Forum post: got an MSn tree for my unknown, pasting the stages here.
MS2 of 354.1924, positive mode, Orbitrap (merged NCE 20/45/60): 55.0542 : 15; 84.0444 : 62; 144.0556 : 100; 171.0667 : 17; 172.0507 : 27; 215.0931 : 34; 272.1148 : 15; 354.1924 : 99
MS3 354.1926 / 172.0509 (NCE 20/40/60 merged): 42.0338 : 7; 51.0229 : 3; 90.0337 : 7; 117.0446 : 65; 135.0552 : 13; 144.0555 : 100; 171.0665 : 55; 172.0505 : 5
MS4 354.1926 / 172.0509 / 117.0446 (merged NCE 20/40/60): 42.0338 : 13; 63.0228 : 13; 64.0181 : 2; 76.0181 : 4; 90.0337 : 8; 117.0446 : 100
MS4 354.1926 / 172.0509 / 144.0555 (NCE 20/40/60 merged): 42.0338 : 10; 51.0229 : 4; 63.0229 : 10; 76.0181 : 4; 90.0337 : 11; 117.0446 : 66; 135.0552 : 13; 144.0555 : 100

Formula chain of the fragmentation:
C19H24N5O2+, minus C10H18N2O gives C9H6N3O+, minus C2HNO gives C7H5N2+
C19H24N5O2+, minus C10H18N2O gives C9H6N3O+, minus CO gives C8H6N3+
adduct: [M+H]+
formula: C19H23N5O2
smiles: O=C(NC1CCN(C2CCCCC2)C1=O)c1ccnc(-c2ncc[nH]2)c1
